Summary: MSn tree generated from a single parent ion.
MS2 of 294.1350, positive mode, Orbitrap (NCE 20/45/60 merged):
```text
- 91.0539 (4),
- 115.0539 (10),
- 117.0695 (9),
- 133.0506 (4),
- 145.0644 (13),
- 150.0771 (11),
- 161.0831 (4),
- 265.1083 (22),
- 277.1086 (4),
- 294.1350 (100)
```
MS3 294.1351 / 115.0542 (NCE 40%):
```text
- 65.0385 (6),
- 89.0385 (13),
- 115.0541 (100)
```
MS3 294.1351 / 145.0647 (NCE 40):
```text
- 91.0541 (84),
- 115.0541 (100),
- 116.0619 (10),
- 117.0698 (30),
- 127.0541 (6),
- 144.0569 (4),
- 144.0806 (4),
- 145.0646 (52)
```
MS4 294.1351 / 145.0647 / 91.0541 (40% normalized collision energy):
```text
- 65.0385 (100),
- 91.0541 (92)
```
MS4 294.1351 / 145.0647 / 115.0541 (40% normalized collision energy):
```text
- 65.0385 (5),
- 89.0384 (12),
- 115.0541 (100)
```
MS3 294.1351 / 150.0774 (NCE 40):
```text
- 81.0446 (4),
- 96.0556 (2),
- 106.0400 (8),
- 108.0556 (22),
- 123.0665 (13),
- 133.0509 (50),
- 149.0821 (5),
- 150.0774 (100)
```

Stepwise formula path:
C16H16N5O+, minus C7H9N5O gives C9H7+
C16H16N5O+, minus C6H7N5 gives C10H9O+, minus C3H2O gives C7H7+
C16H16N5O+, minus C6H7N5 gives C10H9O+, minus CH2O gives C9H7+
C16H16N5O+, minus C10H8O gives C6H8N5+
- Which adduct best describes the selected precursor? [M+H-H2O]+
- Which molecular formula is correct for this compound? C16H17N5O2
- Proposed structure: n1cnc(NCC(O)c2ccc3c(c2)CCO3)c2ncn(C)c12
